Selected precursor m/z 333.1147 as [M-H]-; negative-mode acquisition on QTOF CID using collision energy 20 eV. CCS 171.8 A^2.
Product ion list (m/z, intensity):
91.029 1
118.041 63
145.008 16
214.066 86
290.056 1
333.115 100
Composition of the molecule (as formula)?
C14H18N6O2S
Compound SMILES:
CC(C)C(NS(=O)(=O)c1cnn(C)c1)c1nnc2ccccn12
